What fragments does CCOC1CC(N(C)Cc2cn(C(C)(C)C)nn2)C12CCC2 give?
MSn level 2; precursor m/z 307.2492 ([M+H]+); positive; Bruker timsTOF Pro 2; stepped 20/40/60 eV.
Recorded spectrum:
77.0393 85 C6H5+
83.0496 33 C5H7O+
91.0549 90 C7H7+
93.0705 92 C7H9+
94.0672 28 C6H8N+
110.0971 26 C7H12N+
111.0810 83 C7H11O+
113.0827 41 C4H9N4+
169.1452 29 C8H17N4+
182.1548 100 C11H20NO+
223.1813 30
251.1870 176 C13H23N4O+
261.2077 51 C15H25N4+
279.2437 31
307.2493 999 C17H31N4O+
Ion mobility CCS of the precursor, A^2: 179.8
